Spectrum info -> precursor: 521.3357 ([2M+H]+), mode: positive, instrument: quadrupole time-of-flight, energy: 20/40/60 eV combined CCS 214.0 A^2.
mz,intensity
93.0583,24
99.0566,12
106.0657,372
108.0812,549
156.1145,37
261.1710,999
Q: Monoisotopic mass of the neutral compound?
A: 260.1637
Q: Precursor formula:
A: C28H41N8O2+
Q: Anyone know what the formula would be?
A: C14H20N4O
Q: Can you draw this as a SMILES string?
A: Cc1ncccc1CN1CCC2C(C1)NC(=O)N2C
